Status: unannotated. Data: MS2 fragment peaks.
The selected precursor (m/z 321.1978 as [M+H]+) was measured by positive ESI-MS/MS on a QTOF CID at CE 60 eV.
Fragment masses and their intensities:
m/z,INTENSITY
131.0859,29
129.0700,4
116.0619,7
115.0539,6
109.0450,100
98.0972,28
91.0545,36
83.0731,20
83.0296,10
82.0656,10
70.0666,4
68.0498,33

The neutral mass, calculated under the [M+H]+ assumption, is 321.1978 - 1.0073 = 320.1905 Da.
Got 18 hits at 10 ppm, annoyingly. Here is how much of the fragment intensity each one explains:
C11H25FN8S -0.5 ppm, 86%
C18H25FN2O2 +1.6 ppm, 100%
C13H23F3N6 -9.7 ppm, 86%
Scoring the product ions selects C18H25FN2O2 (mass error +1.6 ppm, RDBE 7).
Fragment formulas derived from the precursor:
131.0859 C10H11+, loss of C8H15FN2O2
129.0700 C10H9+, loss of C8H17FN2O2
116.0619 C9H8+, loss of C9H18FN2O2
115.0539 C9H7+, loss of C9H19FN2O2
109.0450 C7H6F+, loss of C11H20N2O2; fluorobenzyl
98.0972 C6H12N+, loss of C12H14FNO2
83.0731 C5H9N+, loss of C13H17FNO2
82.0656 C5H8N+, loss of C13H18FNO2
68.0498 C4H6N+, loss of C14H20FNO2
Pretty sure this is 3-(2-cyclopropyl-2-hydroxyethyl)-1-{[1-(4-fluorophenyl)cyclobutyl]methyl}-3-methylurea, C18H25FN2O2, SMILES CN(CC(O)C1CC1)C(=O)NCC1(c2ccc(F)cc2)CCC1.
